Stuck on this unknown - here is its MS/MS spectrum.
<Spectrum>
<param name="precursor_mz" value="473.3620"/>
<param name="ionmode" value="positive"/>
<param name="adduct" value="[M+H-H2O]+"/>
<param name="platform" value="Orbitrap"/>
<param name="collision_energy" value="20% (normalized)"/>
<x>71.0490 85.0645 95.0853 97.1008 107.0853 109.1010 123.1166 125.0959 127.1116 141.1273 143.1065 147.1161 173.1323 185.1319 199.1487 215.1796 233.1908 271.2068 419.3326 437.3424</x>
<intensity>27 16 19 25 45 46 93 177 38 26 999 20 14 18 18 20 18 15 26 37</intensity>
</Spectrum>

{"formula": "C30H50O5", "name": "Cycloastragenol", "smiles": "CC1(C)C(O)CCC23CC24CCC2(C)C(C5(C)CCC(C(C)(C)O)O5)C(O)CC2(C)C4CC(O)C13", "main_family": "Fabaceae"}
